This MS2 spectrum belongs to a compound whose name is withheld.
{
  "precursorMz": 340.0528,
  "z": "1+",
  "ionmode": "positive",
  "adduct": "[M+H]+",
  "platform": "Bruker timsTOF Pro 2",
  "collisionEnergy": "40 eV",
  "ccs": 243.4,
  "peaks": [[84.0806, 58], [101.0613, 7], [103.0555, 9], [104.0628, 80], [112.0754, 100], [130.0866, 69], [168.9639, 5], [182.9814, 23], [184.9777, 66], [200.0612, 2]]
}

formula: C15H18BrNO3
smiles: O=C(O)C1CCCN(C(=O)CCc2ccccc2Br)C1
name: 1-[3-(2-bromophenyl)propanoyl]piperidine-3-carboxylic acid
